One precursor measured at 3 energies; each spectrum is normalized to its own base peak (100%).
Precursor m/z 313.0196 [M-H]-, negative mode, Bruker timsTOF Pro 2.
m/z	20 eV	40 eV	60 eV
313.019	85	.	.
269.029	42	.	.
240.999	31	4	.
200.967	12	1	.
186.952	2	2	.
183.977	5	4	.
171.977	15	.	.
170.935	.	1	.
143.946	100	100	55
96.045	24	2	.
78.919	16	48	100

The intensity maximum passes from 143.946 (C4H3BrN-) at low energy to 78.919 (Br-) at high energy.
FRAGMENTS: 269.029 C11H14BrN2O-, 240.999 C9H10BrN2O-, 200.967 C6H6BrN2O-, 171.977 C6H7BrN-, 143.946 C4H3BrN-, 96.045 C5H6NO-, 78.919 Br-
FORMULA: C12H15BrN2O3
SMILES: c1(Br)cc(C(=O)N(CC=C)CC(=O)O)n(CC)c1
